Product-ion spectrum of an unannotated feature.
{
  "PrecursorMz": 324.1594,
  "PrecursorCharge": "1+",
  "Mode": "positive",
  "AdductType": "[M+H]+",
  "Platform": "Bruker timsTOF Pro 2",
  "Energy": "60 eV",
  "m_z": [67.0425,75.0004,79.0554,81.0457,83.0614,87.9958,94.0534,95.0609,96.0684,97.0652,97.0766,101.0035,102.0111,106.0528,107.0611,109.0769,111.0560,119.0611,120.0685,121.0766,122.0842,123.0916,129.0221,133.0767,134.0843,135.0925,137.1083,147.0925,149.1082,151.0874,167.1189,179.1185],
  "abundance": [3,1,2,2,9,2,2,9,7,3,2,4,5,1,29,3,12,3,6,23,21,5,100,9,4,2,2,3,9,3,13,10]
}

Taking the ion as [M+H]+, the neutral mass is 324.1594 - 1.0073 = 323.1521 Da.
Formula: C15H22ClN5O, +2.6 ppm, RDBE 7 (one of 34 candidates at 10 ppm).
Fragment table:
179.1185 C10H15N2O+, loss of C5H8ClN3
167.1189 C9H15N2O+, loss of C6H8ClN3
129.0221 C5H6ClN2+, loss of C10H17N3O
122.0842 C7H10N2+, loss of C8H13ClN3O
121.0766 C7H9N2+, loss of C8H14ClN3O
111.0560 C5H7N2O+, loss of C10H16ClN3
107.0611 C6H7N2+, loss of C9H16ClN3O
95.0609 C5H7N2+, loss of C10H16ClN3O
83.0614 C4H7N2+, loss of C11H16ClN3O
Observed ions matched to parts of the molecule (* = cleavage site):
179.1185 *CC1CCCOC1c1nccn1C
167.1189 *C1CCCOC1c1nccn1C
129.0221 *Cc1nn(C)cc1Cl
111.0560 *OC(*)c1nccn1C
Result: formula C15H22ClN5O, SMILES Cn1cc(Cl)c(CNCC2CCCOC2c2nccn2C)n1
